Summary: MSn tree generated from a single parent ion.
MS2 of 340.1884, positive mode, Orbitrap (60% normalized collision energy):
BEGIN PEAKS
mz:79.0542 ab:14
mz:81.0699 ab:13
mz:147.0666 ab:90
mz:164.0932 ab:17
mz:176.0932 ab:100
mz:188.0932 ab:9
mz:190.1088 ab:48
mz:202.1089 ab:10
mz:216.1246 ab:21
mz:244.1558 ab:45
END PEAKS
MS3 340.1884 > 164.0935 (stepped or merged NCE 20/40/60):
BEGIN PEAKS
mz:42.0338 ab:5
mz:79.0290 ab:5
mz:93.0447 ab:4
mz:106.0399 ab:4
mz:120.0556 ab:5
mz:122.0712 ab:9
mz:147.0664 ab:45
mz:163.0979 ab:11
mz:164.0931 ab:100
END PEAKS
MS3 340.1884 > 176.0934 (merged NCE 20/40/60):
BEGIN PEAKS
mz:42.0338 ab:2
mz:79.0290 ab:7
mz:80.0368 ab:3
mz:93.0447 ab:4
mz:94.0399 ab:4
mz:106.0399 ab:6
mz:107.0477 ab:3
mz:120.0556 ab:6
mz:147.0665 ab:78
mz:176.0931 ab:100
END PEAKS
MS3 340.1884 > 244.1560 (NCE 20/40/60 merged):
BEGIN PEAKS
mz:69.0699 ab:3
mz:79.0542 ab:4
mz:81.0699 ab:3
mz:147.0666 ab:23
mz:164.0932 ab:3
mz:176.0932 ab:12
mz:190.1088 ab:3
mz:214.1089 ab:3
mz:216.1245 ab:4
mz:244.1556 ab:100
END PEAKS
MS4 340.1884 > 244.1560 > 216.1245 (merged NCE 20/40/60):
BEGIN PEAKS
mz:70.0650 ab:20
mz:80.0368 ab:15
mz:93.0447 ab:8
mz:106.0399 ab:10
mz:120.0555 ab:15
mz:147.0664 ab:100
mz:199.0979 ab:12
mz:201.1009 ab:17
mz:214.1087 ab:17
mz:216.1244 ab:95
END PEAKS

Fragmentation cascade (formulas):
C17H22N7O+ -(C10H12N2O)-> C7H10N5+
C17H22N7O+ -(C9H12N2O)-> C8H10N5+
C17H22N7O+ -(C4H4N2O)-> C13H18N5+ -(C2H4)-> C11H14N5+
Give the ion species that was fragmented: [M+H]+. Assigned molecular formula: C17H21N7O. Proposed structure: Cc1nc(N2CCC(Cn3cnccc3=O)CC2)c2cnn(C)c2n1.
